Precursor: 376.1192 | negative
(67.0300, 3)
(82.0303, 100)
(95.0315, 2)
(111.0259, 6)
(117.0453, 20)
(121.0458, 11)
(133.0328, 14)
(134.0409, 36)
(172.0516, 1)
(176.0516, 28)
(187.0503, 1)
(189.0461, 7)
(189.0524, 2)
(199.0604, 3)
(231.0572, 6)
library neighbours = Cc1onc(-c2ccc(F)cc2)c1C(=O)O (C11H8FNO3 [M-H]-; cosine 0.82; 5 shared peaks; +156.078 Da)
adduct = [M-H]-
candidate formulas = C10H26Cl2N7O2P (+0.6 ppm), C12H17F2N7O5 (+1.5 ppm), C20H16FN5O2 (-6.2 ppm), C10H25ClN5O6P (+9.0 ppm); 109 CHNOPSFCl formulas within 10 ppm
formula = C20H16FN5O2
fragments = 231.0572 C12H8FN2O2-, 176.0516 C10H7FNO-, 134.0409 C8H5FN-, 133.0328 C8H4FN-, 117.0453 C7H5N2-, 82.0303 C4H4NO-
smiles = N(Cc1cccnc1-n1cccn1)C(=O)c1c(-c2ccc(F)cc2)noc1C
name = 3-(4-fluorophenyl)-5-methyl-N-{[2-(1H-pyrazol-1-yl)pyridin-3-yl]methyl}-1,2-oxazole-4-carboxamide
instrument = Bruker timsTOF Pro 2
collision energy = 40 eV
ccs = 186.9
